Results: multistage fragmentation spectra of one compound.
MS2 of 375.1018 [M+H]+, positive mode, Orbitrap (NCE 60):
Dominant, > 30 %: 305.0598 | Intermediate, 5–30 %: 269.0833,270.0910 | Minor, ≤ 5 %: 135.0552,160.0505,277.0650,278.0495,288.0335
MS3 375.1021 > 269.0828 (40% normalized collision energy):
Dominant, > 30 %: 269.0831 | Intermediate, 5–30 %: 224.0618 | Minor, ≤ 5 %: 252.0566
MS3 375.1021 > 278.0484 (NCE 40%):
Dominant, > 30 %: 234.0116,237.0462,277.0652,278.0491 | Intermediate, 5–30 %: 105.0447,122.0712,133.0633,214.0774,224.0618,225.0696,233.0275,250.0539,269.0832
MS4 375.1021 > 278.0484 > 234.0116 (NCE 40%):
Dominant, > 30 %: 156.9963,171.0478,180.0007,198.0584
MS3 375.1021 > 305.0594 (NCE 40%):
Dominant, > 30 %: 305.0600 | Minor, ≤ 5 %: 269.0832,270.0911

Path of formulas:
C18H17ClFN4O2+ -(C4H7ClO)-> C14H10FN4O+
C18H17ClFN4O2+ -(CH7FO2)-> C17H10ClN4+
1. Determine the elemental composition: C18H16ClFN4O2
2. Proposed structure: c1(Nc2ccc(F)c(Cl)c2)ncnc2cc(OC3CCOC3)c(N)cc12
